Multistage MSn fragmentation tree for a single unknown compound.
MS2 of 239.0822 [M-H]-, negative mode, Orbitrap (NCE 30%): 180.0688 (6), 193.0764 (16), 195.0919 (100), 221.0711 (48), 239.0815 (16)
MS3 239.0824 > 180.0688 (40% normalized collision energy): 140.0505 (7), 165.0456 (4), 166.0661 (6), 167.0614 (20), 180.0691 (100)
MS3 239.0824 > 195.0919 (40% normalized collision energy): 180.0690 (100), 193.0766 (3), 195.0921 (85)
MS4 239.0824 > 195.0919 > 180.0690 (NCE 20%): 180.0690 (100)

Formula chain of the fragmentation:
C14H11N2O2- -(C2H3O2)-> C12H8N2-
C14H11N2O2- -(CO2)-> C13H11N2- -(CH3)-> C12H8N2-
FORMULA	C14H12N2O2
NP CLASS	Alkaloids / Tryptophan alkaloids / Carboline alkaloids
SMILES	O=C(O)CCc1nccc2c1[nH]c1ccccc12
NAME	3-(9H-pyrido(3,4-b)indol-1-yl)propanoic acid
REPORTED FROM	Picrasma quassioides, Eurycoma longifolia and 4 more
